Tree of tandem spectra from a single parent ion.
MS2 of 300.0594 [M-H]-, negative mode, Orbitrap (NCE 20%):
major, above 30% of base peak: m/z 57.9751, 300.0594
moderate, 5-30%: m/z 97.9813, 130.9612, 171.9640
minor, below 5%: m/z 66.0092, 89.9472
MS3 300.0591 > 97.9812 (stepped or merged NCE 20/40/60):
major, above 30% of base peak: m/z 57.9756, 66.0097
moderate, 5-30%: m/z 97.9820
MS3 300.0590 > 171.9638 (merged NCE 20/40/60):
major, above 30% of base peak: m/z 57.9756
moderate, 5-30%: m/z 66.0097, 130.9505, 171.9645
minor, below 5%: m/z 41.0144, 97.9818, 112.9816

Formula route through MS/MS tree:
C10H14N5O2S2- -(C8H14N2O2S)-> C2N3S-
C10H14N5O2S2- -(C6H12N2O)-> C4H2N3OS2-
formula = C10H15N5O2S2
smiles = NC(=O)C1CCN(C(=O)CSc2nnc(N)s2)CC1
name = 1-{[(5-amino-1,3,4-thiadiazol-2-yl)sulfanyl]acetyl}piperidine-4-carboxamide
